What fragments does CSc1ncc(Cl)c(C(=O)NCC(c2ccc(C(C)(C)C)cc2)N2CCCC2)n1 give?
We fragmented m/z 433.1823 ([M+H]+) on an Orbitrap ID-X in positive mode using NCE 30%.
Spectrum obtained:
Large [>30%]: [72.081 [C4H10N+] / 147.117 [C11H15+] / 362.108 [C18H21ClN3OS+]]
Medium [5-30%]: [306.046 [C14H13ClN3OS+] / 344.098 [C18H19ClN3S+]]
Small [<5%]: [57.070 [C4H9+] / 334.114 [C17H21ClN3S+] / 433.181 [C22H30ClN4OS+]]
